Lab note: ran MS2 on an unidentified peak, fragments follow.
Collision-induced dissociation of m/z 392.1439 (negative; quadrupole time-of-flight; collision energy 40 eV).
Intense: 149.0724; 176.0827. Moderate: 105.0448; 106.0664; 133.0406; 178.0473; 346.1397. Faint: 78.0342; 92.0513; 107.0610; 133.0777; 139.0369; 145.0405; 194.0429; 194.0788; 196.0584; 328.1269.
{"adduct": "[M+HCOO]-", "formula": "C18H19F2N3O2", "groups": "amide, alcohol, tertiary amine, benzene ring, pyridine, pyrrolidine, aryl fluoride", "smiles": "O=C(CN1CC(O)CC1c1ccc(F)c(F)c1)NCc1cccnc1"}
